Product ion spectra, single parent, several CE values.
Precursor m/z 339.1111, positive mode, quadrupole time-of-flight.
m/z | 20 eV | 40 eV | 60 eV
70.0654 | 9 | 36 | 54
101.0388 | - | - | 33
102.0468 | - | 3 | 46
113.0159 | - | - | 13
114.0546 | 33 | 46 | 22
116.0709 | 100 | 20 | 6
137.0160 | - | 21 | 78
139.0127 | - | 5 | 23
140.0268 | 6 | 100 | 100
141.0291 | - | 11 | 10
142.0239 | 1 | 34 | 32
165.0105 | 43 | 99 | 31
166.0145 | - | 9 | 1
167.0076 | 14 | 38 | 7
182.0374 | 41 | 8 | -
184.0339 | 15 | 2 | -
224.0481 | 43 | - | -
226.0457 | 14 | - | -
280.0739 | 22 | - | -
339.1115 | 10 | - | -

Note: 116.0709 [C5H10NO2+] is the top peak at low CE, replaced by 140.0268 [C7H7ClN+] once the energy is high.
What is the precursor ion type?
[M+H]+
Annotate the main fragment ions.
280.0739 C14H15ClNO3+, 224.0481 C11H11ClNO2+, 182.0374 C9H9ClNO+, 165.0105 C9H6ClO+, 140.0268 C7H7ClN+, 137.0160 C8H6Cl+, 116.0709 C5H10NO2+, 114.0546 C5H8NO2+
Elemental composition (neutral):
C16H19ClN2O4
Compound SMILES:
CC(=O)NC(CC(=O)N1CCCC1C(=O)O)c1ccc(Cl)cc1
